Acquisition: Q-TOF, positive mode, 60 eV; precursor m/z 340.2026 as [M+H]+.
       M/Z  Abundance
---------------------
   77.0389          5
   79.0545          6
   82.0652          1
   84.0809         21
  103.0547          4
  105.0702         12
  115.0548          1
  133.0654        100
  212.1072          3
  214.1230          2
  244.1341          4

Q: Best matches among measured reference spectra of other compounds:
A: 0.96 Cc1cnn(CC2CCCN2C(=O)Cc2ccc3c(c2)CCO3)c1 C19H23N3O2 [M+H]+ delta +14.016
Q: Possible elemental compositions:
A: C14H31Cl2N5 (-1.0 ppm), C20H25N3O2 (+1.9 ppm), C13H30FN5S2 (+7.8 ppm); 29 CHNOPSFCl formulas within 10 ppm
Q: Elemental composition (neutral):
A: C20H25N3O2
Q: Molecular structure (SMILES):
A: Cc1cc(C)n(CC2CCCN2C(=O)Cc2ccc3c(c2)CCO3)n1
